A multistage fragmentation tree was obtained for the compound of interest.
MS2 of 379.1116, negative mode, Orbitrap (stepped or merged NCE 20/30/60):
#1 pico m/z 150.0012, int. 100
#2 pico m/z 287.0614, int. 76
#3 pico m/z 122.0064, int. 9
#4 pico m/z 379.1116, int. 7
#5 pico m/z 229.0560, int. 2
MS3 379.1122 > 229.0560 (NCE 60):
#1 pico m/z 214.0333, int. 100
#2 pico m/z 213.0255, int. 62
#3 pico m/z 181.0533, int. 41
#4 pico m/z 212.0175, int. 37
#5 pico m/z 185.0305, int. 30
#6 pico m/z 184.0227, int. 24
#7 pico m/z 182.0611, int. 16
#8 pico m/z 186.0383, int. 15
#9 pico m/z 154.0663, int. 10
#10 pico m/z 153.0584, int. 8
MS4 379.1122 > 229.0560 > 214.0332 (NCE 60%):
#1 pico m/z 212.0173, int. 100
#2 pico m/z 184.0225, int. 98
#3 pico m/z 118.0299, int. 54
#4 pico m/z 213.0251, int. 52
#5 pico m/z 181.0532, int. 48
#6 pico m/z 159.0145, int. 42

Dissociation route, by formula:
C21H19N2O3S- -(C8H8NO2)-> C13H11NOS- -(CH3)-> C12H8NOS-
1. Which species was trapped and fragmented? [M-H]-
2. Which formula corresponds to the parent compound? C21H20N2O3S
3. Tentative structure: COc1ccc(OCC(=O)Nc2ccc(SCc3cccnc3)cc2)cc1
